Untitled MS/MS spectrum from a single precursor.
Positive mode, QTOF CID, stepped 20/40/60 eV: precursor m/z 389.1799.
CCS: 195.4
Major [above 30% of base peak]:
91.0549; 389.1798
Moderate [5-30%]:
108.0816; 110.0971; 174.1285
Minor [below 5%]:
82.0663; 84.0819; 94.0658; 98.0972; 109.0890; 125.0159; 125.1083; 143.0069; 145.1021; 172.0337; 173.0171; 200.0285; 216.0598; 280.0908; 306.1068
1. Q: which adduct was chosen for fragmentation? [M+H]+
2. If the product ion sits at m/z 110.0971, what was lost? C15H15ClFNO
3. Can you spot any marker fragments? 84.0819 = tetrahydropyridinium (piperidine type)
4. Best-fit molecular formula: C22H26ClFN2O
5. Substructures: alcohol, secondary amine, tertiary amine, benzene ring, piperidine, aryl fluoride, aryl chloride
6. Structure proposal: OCC(NC1CCN(Cc2ccccc2)C2(CC2)C1)c1cccc(Cl)c1F
